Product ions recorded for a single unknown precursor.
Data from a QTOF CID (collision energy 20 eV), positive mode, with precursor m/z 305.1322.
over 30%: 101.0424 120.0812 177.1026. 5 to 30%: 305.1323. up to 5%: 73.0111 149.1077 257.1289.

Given [M+H]+, one obtains M = 305.1322 - 1.0073 = 304.1249 Da.
Tolerance 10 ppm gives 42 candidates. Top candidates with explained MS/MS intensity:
C9H20N8S2 -1.0 ppm, 100%
C16H20N2O2S +1.2 ppm, 100%
C13H21FN2O3S -2.5 ppm, 100%
C11H21ClN6S +4.0 ppm, 100%
Both C16H20N2O2S and C9H20N8S2 account for the product ions equally. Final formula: C16H20N2O2S (+1.2 ppm, RDBE 8).
Interpreting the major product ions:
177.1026 C10H13N2O+, loss of C6H8OS
149.1077 C9H13N2+, loss of C7H8O2S
120.0812 C8H10N+, loss of C8H11NO2S
101.0424 C5H9S+, loss of C11H12N2O2
73.0111 C3H5S+, loss of C13H16N2O2
Annotated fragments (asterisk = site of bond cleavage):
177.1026 *N1CC(=O)N(C)c2ccccc2C1
120.0812 *Cc1ccccc1N(*)C
101.0424 *C1(SC)CCC1
Compound: CSC1(C(=O)N2CC(=O)N(C)c3ccccc3C2)CCC1; Formula: C16H20N2O2S
